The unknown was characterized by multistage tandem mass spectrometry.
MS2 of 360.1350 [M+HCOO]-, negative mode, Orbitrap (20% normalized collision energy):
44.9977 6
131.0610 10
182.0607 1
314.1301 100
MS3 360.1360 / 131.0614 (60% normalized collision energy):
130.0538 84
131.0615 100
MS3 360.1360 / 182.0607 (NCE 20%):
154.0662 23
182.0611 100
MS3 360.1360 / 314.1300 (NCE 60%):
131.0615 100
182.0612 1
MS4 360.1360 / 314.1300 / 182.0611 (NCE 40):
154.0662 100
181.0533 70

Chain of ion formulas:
C21H18N3O3-, minus C13H11NO3 gives C8H7N2-
C21H18N3O3-, minus C9H10N2O2 gives C12H8NO-
C21H18N3O3-, minus CH2O2 gives C20H16N3O-, minus C8H8N2 gives C12H8NO-
{"formula": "C20H17N3O", "smiles": "O=C(CCc1ccc2ccccc2n1)Nc1cccc2cc[nH]c12"}
